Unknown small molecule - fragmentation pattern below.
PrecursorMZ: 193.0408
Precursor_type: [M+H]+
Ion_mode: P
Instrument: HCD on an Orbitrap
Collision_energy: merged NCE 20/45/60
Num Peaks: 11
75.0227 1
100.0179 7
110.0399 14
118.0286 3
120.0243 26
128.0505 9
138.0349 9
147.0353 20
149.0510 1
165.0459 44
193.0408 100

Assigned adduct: [M+H]+. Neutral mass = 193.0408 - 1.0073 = 192.0335 Da.
Mass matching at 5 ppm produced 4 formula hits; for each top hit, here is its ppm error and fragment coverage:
C9H5FN2O2 +0.1 ppm, 93%
C10H9O2P -2.6 ppm, 34%
C11H9ClO -3.5 ppm, 1%
C4H6ClFN6 +4.5 ppm, 6%
The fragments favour C9H5FN2O2 (+0.1 ppm; RDBE 8).
Explained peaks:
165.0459 C8H6FN2O+, loss of carbon monoxide (CO)
147.0353 C8H4FN2+, loss of formic acid (or H2O + CO) (CH2O2)
Assign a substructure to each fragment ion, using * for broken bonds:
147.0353 *c1ccnc2cc(F)cnc12
This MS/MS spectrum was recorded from O=C(O)c1ccnc2cc(F)cnc12, which has the formula C9H5FN2O2.
